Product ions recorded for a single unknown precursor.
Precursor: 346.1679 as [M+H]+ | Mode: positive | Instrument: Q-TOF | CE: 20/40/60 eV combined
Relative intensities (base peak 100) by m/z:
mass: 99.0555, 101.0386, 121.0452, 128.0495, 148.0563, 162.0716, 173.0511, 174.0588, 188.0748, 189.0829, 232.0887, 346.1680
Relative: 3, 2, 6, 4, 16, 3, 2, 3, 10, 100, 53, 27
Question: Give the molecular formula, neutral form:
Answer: C17H20FN5O2
Question: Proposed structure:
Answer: Cn1ccnc1C(NC(=O)N1CCNC(=O)CC1)c1cccc(F)c1
